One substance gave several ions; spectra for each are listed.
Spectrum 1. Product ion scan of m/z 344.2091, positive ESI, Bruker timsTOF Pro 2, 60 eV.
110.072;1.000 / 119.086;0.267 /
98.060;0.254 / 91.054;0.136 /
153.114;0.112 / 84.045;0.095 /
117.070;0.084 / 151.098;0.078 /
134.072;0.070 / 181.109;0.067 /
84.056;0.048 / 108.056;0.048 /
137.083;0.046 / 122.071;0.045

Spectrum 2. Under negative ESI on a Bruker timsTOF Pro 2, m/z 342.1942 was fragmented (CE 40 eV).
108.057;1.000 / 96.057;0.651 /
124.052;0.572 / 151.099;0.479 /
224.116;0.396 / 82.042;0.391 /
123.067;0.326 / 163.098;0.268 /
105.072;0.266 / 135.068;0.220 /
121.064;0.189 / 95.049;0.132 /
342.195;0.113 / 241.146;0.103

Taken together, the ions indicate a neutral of 343.2018 from 344.2091 as [M+H]+; 343.2015 from 342.1942 as [M-H]-.
1. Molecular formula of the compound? C18H25N5O2
2. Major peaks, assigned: from the [M-H]- precursor, 108.057 C5H6N3-; 105.072 C8H9-; 96.057 C4H6N3-; 82.042 C3H4N3-
3. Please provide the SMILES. Cc1n[nH]c(C2CN(CC(=O)NCCc3ccccc3C)CCO2)n1
